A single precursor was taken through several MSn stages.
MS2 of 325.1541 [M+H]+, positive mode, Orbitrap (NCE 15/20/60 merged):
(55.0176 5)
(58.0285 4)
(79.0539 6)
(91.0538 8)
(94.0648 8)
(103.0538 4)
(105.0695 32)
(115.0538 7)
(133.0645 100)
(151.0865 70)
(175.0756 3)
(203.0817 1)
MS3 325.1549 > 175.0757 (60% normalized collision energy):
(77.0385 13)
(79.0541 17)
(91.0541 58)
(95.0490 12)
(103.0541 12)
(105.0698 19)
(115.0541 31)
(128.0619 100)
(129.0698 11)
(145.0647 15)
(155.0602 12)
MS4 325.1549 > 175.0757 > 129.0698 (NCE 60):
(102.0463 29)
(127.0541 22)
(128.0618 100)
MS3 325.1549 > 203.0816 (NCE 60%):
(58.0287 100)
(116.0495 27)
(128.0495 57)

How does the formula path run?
C19H21N2O3+ -(C8H10N2O)-> C11H11O2+ -(CH2O2)-> C10H9+
C19H21N2O3+ -(C8H10O)-> C11H11N2O2+
{"formula": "C19H20N2O3", "smiles": "CNC(=O)c1cccc(NC(=O)CC2OCCc3ccccc32)c1"}
